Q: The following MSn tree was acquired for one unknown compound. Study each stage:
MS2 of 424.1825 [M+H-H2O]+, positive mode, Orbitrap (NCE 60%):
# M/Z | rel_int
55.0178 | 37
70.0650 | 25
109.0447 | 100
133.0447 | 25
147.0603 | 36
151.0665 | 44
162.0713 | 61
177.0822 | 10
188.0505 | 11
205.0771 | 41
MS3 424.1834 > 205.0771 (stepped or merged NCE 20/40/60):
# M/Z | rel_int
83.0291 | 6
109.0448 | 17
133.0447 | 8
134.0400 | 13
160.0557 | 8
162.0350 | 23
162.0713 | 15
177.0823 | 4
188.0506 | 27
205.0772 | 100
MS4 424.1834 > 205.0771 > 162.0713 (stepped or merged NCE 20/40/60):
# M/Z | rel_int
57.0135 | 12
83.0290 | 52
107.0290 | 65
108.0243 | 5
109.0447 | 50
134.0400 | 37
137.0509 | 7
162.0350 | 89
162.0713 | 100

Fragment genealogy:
C24H24F2N3O2+ -(C13H14FNO)-> C11H10FN2O+ -(CHNO)-> C10H9FN+
{"formula": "C24H25F2N3O3", "smiles": "Cc1cc(-c2noc(CCC(=O)N3CCCC3CC(O)c3ccc(F)cc3)n2)ccc1F"}
